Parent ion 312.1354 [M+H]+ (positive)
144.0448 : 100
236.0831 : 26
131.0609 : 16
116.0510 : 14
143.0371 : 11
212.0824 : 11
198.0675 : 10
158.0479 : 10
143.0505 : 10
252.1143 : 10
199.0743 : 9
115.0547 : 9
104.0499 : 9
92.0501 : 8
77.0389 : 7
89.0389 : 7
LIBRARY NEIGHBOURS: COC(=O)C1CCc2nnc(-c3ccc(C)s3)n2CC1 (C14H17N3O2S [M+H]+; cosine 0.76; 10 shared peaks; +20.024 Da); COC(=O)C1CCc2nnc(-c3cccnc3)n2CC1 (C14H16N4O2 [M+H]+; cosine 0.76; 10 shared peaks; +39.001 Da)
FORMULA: C17H17N3O3
GROUPS: ester; methoxy; benzene ring; furan
SMILES: COC(=O)C1CCc2nnc(-c3cc4ccccc4o3)n2CC1
INSTRUMENT: Bruker timsTOF Pro 2
COLLISION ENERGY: 60 eV
CCS: 174.0
